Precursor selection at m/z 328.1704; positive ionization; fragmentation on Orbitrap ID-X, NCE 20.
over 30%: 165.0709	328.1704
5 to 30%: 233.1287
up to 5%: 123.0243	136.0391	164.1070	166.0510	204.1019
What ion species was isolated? [M+H]+
Molecular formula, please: C20H22FNO2
Which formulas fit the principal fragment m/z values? 165.0709 C10H10FO+
Groups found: ketone, tertiary amine, benzene ring, morpholine, aryl fluoride
SMILES: O=C(CCCN1CCOC(c2ccccc2)C1)c1ccc(F)cc1
